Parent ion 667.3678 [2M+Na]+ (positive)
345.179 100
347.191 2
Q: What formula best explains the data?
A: C17H26N2O4
Q: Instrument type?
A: Bruker timsTOF Pro 2
Q: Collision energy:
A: 40 eV
Q: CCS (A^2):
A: 247.0
